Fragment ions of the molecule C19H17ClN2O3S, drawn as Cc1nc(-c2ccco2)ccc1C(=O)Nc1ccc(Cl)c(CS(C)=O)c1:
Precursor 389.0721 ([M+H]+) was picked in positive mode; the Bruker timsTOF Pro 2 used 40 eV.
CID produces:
158.061	24	C10H8NO+
159.068	30
186.056	100	C11H8NO2+
262.109	12	C17H14N2O+
263.118	47	C17H15N2O+
274.086	11	C18H12NO2+
282.068	35
283.067	18
297.079	20	C17H14ClN2O+
298.087	46
299.084	19
311.058	10	C17H12ClN2O2+
326.082	100
Ion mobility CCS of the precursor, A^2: 179.1
